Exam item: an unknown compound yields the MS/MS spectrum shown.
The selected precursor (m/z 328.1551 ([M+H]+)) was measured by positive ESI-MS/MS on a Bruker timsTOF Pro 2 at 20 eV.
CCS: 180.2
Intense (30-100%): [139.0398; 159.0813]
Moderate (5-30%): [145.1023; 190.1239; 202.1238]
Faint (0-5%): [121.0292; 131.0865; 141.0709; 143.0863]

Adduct [M+H]+ -> M = 328.1551 - 1.0073 = 327.1478 Da
Candidate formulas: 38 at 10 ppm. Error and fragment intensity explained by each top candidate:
C19H21NO4 +2.3 ppm, 100%
C13H22N5O3P +5.5 ppm, 100%
C12H18FN7O3 +7.1 ppm, 100%
Tie-break: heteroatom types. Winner C19H21NO4 (+2.3 ppm, RDBE 10); runner-up C13H22N5O3P needs more element kinds.
Product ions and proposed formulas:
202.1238 C13H16NO+, loss of C6H6O3
190.1239 C12H16NO+, loss of C7H6O3
159.0813 C11H11O+, loss of C8H11NO3
139.0398 C7H7O3+, loss of C12H15NO
131.0865 C10H11+, loss of C9H11NO4
Fragment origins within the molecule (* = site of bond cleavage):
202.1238 *CN(C)C(=O)C1CC1c1ccccc1C
190.1239 *N(C)C(=O)C1CC1c1ccccc1C
159.0813 *C(=O)C1CC1c1ccccc1C
139.0398 *Cc1cc(C(=O)O)c(C)o1
Answer: C19H21NO4, Cc1ccccc1C1CC1C(=O)N(C)Cc1cc(C(=O)O)c(C)o1
Remember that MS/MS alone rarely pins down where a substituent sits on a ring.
